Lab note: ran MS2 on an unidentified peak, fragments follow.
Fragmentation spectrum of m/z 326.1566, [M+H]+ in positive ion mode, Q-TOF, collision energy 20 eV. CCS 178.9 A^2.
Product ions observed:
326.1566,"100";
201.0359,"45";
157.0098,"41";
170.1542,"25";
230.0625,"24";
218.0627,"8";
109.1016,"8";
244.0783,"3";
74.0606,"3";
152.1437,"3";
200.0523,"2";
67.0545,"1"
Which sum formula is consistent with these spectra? C17H21F2NO3
Structure, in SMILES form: O=C(c1cc(F)c(O)c(F)c1)N1CCOC(C2CCCCC2)C1
